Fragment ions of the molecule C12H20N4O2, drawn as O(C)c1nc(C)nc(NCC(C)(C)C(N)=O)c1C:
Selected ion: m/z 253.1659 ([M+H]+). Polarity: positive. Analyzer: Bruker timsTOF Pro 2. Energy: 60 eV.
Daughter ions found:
Mz 80.013 Int 3 C4H2NO+ / Mz 81.021 Int 100 / Mz 82.053 Int 3 C4H6N2+ / Mz 93.045 Int 16 C5H5N2+ / Mz 95.060 Int 11 C5H7N2+
Mz 96.045 Int 21 C5H6NO+ / Mz 110.071 Int 6 C5H8N3+ / Mz 111.055 Int 10 / Mz 123.079 Int 4 / Mz 125.071 Int 6 C6H9N2O+
Mz 126.080 Int 4 / Mz 137.071 Int 6 C7H9N2O+ / Mz 138.067 Int 9 C6H8N3O+ / Mz 150.068 Int 6 C7H8N3O+ / Mz 152.083 Int 8 C7H10N3O+
Mz 166.098 Int 38 C8H12N3O+
CCS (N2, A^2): 158.9
